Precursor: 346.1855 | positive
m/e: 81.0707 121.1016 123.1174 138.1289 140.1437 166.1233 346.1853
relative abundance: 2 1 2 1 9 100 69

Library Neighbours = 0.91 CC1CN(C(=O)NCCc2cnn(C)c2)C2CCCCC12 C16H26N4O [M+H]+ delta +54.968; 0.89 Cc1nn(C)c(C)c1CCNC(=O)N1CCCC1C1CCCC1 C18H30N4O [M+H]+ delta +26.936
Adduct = [M+H]+
Formula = C15H22F3N5O
Precursor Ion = C15H23F3N5O+
Fragments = 166.1233 C10H16NO+, 140.1437 C9H18N+
Smiles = CC(NC(=O)N1CCC(C2CCCC2)C1)c1nnc(C(F)(F)F)[nH]1
Instrument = Bruker timsTOF Pro 2
Collision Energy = 20 eV
Ccs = 183.4
